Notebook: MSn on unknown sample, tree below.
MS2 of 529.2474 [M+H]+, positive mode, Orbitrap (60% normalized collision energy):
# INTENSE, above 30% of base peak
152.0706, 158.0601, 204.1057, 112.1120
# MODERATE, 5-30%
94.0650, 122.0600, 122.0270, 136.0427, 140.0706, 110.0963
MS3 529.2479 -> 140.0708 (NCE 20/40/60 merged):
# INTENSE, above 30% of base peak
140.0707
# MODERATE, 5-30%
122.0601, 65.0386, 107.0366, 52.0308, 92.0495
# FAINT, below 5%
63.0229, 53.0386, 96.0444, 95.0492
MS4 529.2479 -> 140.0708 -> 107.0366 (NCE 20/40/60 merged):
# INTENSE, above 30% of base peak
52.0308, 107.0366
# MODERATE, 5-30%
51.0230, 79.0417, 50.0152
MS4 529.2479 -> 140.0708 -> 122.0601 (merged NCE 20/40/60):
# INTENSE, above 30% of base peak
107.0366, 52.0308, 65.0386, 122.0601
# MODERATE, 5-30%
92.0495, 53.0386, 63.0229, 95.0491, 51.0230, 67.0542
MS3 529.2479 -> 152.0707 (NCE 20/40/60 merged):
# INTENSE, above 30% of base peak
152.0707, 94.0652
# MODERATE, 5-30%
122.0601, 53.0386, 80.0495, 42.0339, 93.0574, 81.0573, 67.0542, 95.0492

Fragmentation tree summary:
C27H37N4O5S+ -(C20H27N3O3S)-> C7H10NO2+ -(CH5O)-> C6H5NO+
C27H37N4O5S+ -(C20H27N3O3S)-> C7H10NO2+ -(H2O)-> C7H8NO+
C27H37N4O5S+ -(C19H27N3O3S)-> C8H10NO2+
FORMULA	C27H36N4O5S
CLASS	Indoles and derivatives / Indolecarboxylic acids and derivatives
SMILES	CCS(=O)(=O)N1CCC(C(C)n2c(C)c(C(=O)NCc3c(OC)cc(C)[nH]c3=O)c3ccccc32)CC1
